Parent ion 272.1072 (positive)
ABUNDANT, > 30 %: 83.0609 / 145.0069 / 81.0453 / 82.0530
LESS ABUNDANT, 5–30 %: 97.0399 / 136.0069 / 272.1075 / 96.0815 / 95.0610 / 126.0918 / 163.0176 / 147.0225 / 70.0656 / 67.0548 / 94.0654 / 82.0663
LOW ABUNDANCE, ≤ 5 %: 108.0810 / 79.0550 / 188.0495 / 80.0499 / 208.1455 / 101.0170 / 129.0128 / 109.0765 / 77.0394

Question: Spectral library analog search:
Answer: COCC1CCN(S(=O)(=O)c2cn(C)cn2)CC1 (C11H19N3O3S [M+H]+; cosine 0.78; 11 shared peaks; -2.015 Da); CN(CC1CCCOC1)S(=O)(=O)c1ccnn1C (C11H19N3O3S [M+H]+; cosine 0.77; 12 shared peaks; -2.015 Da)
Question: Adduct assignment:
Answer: [M+H]+
Question: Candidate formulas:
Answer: C9H11F2N7O (+2.2 ppm), C11H17N3O3S (+3.2 ppm), C12H10FN7 (+6.5 ppm), C8H21N3O3S2 (-9.3 ppm); 27 CHNOPSFCl formulas within 10 ppm
Question: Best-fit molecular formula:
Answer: C11H17N3O3S
Question: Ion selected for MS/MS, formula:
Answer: C11H18N3O3S+
Question: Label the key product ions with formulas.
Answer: 145.0069 C4H5N2O2S+; 83.0609 C4H7N2+; 81.0453 C4H5N2+
Question: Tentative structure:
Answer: Cn1nccc1S(=O)(=O)N1CCOC(C2CC2)C1
Question: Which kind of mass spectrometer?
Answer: Bruker timsTOF Pro 2
Question: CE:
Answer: 40 eV
Question: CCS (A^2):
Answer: 164.3
